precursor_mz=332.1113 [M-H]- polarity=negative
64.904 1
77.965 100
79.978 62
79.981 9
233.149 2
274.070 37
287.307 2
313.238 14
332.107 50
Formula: C13H23N3O3S2
Any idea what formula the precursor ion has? C13H22N3O3S2-
For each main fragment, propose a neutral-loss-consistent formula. 274.070 C10H16N3O2S2-; 79.981 H2NO2S-; 77.965 NO2S-
Can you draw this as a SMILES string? Cc1nc(N2CCC(C(C)(C)C)C(O)C2)sc1S(N)(=O)=O
MS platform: Bruker timsTOF Pro 2
Collision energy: 40 eV
CCS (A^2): 192.9
